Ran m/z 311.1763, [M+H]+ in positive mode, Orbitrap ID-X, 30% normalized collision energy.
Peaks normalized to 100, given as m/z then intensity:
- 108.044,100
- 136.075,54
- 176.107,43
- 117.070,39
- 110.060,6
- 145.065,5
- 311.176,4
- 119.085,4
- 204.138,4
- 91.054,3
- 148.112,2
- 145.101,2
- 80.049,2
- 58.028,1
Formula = C19H22N2O2
Name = N-[(2-ETHOXYPYRIDIN-3-YL)METHYL]-N-METHYL-1-PHENYLCYCLOPROPANE-1-CARBOXAMIDE
Smiles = CCOc1ncccc1CN(C)C(=O)C1(c2ccccc2)CC1
